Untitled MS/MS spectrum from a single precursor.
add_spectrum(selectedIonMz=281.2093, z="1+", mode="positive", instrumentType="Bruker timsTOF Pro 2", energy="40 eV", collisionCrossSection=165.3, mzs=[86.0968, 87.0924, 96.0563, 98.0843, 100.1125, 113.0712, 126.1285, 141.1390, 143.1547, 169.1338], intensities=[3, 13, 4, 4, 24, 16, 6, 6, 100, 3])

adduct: [M+H]+
neutral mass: 280.2012
precursor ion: C13H25N6O+
fragments: 143.1547 C8H19N2+; 126.1285 C8H16N+; 113.0712 C5H9N2O+; 100.1125 C6H14N+; 87.0924 C4H11N2+
formula: C13H24N6O
rdbe: 5
groups: tertiary amine; urea; piperazine
smiles: CC(C)C1CN(C)CCN1C(=O)NCc1ncn(C)n1
name: 4-methyl-N-[(1-methyl-1H-1,2,4-triazol-3-yl)methyl]-2-(propan-2-yl)piperazine-1-carboxamide
